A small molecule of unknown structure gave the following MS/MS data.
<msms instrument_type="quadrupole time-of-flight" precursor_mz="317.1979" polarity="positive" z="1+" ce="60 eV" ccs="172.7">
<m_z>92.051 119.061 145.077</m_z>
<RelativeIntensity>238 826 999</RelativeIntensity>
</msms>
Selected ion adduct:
[M+H]+
Give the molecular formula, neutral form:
C17H24N4O2
SMILES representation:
CNC(=O)CC1(O)CCCN(Cc2cn3cccc(C)c3n2)C1
